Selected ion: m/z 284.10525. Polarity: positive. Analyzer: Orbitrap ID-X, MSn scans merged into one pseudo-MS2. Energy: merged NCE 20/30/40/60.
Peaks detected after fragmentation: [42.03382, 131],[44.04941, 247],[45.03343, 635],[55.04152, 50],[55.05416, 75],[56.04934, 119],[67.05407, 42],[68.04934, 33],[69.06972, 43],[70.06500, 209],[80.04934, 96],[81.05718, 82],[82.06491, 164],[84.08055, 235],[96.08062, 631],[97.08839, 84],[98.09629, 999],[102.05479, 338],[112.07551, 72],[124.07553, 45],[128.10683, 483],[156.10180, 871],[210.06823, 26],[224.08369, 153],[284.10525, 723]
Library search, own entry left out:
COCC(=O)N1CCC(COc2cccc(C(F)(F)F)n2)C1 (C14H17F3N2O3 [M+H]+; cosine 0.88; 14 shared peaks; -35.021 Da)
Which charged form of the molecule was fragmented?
[M+H]+
Formula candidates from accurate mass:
C13H10FN7 (-0.7 ppm), C14H18ClNO3 (+1.6 ppm), C12H17N3O3S (-3.8 ppm), C10H16F3N3OS (+4.8 ppm); 15 CHNOPSFCl formulas within 5 ppm
Write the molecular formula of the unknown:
C14H18ClNO3
Major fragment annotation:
156.10180 C8H14NO2+; 128.10683 C7H14NO+; 98.09629 C6H12N+; 96.08062 C6H10N+; 45.03343 C2H5O+
What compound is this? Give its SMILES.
c1cccc(Cl)c1OC1CCN(C(=O)COC)CC1
